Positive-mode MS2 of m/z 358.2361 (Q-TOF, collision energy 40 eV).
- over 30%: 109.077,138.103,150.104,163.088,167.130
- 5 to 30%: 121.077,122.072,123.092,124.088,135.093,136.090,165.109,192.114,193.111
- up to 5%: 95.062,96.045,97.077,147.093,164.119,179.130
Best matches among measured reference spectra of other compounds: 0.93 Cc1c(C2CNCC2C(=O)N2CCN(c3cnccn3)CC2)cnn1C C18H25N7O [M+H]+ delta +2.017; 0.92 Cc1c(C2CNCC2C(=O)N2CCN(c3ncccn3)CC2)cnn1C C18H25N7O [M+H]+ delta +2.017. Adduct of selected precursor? [M+H]+. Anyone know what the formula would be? C18H27N7O. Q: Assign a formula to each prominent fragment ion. 167.130 C8H15N4+; 150.104 C8H12N3+; 109.077 C6H9N2+. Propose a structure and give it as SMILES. Cc1c(C2CNCC2C(=O)N2CCN(c3cnn(C)c3)CC2)cnn1C.
